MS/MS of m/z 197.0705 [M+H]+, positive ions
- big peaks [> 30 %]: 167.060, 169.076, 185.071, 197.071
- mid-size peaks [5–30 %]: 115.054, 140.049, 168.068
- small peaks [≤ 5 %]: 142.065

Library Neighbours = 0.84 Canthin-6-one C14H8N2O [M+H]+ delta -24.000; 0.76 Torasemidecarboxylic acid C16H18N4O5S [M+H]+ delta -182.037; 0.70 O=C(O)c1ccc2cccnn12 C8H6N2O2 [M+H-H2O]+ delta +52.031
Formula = C12H8N2O
Np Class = Alkaloids > Tryptophan alkaloids > Carboline alkaloids
Name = 9H-pyrido[3,4-b]indole-1-carbaldehyde
Smiles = O=Cc1nccc2c1[nH]c1ccccc12
Main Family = Simaroubaceae
Instrument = Orbitrap ID-X
Collision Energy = NCE 45%
